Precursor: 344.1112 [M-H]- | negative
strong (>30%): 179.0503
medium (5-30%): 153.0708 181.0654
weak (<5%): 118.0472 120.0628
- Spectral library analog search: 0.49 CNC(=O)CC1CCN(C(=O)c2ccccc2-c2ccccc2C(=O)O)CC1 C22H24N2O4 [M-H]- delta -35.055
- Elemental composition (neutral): C19H17F2NO3
- Give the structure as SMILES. O=C(O)c1ccccc1-c1ccccc1C(=O)N1CCCC(F)(F)C1
- State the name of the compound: 2'-(3,3-difluoropiperidine-1-carbonyl)-[1,1'-biphenyl]-2-carboxylic acid
- MS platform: Bruker timsTOF Pro 2
- Collision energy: 40 eV
- Collision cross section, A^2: 175.3
